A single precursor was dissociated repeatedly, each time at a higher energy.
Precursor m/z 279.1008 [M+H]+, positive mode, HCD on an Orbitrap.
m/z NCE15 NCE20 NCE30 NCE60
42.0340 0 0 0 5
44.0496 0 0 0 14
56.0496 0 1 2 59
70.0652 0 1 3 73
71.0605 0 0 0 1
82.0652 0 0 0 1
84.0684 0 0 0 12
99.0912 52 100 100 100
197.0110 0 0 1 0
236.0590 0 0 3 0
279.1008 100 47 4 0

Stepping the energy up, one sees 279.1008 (C13H16ClN4O+) lose its lead to 99.0912 (C5H11N2+).
Fragment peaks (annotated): 99.0912 C5H11N2+, 84.0684 C4H8N2+, 70.0652 C4H8N+, 56.0496 C3H6N+, 44.0496 C2H6N+. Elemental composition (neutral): C13H15ClN4O. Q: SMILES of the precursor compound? O=c1nc(CN2CCNCC2)[nH]c2ccc(Cl)cc12.
